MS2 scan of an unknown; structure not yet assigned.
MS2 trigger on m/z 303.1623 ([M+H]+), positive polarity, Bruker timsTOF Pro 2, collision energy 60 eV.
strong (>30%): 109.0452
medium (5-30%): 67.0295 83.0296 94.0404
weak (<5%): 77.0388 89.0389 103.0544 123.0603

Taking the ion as [M+H]+, the neutral mass is 303.1623 - 1.0073 = 302.1550 Da.
Accurate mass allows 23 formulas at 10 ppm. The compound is C16H19FN4O (+2.4 ppm, 9 rings plus double bonds).
Consistent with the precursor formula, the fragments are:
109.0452 C7H6F+, loss of C9H14N4O; fluorobenzyl
94.0404 C4H4N3+, loss of C12H16FNO
Pieces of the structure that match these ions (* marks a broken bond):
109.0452 *C(*)c1ccc(F)cc1
94.0404 *c1nccnc1N
The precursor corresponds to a C16H19FN4O species with structure c1(C(C(C)C)N(C)C(=O)c2nccnc2N)ccc(F)cc1.
The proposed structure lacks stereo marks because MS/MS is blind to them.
